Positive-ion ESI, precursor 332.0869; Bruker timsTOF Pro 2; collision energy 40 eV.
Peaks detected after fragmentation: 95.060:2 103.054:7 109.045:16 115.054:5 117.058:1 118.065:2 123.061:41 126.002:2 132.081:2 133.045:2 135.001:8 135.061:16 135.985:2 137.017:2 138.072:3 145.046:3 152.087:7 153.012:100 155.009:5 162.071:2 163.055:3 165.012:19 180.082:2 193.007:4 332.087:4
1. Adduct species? [M+H]+
2. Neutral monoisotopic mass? 331.0791
3. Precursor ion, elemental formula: C16H15FN3O2S+
4. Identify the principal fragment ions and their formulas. 165.012 C7H5N2OS+; 135.001 C6H3N2S+; 123.061 C8H8F+; 109.045 C7H6F+; 103.054 C8H7+
5. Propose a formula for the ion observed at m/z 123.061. C8H8F+
6. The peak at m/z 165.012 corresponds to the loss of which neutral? C9H10FNO
7. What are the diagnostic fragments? 109.045 = fluorobenzyl
8. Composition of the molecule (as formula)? C16H14FN3O2S
9. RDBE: 11
10. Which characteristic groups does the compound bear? amide, benzene ring, thiophene, pyrimidine, aryl fluoride
11. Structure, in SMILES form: O=C(Cn1cnc2ccsc2c1=O)NCCc1ccc(F)cc1
